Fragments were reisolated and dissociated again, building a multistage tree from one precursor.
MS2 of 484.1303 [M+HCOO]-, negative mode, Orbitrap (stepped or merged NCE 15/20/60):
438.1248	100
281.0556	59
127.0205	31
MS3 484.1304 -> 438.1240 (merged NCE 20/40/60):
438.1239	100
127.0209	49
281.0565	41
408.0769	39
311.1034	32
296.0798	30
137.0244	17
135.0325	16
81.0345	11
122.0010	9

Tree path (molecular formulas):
C22H22N5O6S- -(CH2O2)-> C21H20N5O4S-
Provide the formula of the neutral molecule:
C21H21N5O4S
Structure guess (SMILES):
c1cc(-c2nn3c(CC)nnc3s2)ccc1NC(=O)c1cc(OC)c(OC)c(OC)c1
